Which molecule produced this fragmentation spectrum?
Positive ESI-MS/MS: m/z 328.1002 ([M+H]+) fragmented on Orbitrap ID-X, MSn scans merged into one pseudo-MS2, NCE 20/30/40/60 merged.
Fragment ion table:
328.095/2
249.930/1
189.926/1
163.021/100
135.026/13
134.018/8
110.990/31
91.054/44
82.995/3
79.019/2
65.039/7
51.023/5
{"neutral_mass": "327.0929", "precursor_ion": "C18H18NO3S+", "fragments": "163.021 C9H7OS+, 135.026 C8H7S+, 91.054 C7H7+", "formula": "C18H17NO3S", "rdbe": "11", "groups": "amide, benzene ring, furan, thiophene", "smiles": "Cc1ccccc1OCC(=O)NCc1ccc(-c2cccs2)o1"}
